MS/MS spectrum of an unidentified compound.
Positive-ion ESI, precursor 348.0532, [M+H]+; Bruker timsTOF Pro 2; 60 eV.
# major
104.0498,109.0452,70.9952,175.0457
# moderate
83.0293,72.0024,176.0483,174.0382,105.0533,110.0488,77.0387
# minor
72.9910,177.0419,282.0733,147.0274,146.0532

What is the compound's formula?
C17H14FNO2S2
What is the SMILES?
O=S(=O)(Cc1csc(-c2ccccc2)n1)Cc1ccccc1F
